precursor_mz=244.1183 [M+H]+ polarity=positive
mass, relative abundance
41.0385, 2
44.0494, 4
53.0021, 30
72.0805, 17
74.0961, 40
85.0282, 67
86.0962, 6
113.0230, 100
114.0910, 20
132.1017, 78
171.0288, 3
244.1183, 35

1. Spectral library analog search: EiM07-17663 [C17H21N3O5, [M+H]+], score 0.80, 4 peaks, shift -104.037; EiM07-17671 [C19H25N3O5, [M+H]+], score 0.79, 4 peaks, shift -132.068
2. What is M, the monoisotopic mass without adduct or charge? 243.1107
3. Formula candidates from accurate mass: C7H13F4N5 (+1.3 ppm), C11H17NO5 (+1.4 ppm), C8H18FNO6 (-3.3 ppm), C12H13N5O (-4.1 ppm), C6H18ClN5O3 (+5.0 ppm); 7 CHNOPSFCl formulas within 5 ppm
4. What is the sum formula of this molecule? C11H17NO5
5. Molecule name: Tepilamide
6. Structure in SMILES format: CCN(CC)C(=O)COC(=O)C=CC(=O)OC
7. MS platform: Orbitrap ID-X
8. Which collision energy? stepped or merged NCE 15/20/60
